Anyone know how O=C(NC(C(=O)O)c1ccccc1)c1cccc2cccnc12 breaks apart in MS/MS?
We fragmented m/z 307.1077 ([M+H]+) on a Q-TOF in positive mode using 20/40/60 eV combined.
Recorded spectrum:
<pre>
77.039/30
101.039/74
128.050/512
155.061/24
156.045/1000
174.056/43
261.103/70
307.108/128
</pre>
